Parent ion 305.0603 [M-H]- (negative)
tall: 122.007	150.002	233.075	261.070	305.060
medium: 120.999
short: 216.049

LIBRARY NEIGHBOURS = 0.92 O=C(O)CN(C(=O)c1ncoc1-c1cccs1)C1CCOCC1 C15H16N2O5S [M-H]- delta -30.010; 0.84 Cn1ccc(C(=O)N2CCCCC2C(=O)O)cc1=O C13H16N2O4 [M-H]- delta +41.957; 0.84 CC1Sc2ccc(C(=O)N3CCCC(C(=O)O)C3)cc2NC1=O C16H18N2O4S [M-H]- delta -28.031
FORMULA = C14H14N2O4S
SMILES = O=C(NC1(C(=O)O)CCCC1)c1ncoc1-c1cccs1
INSTRUMENT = Bruker timsTOF Pro 2
COLLISION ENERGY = stepped 20/40/60 eV
CCS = 176.0
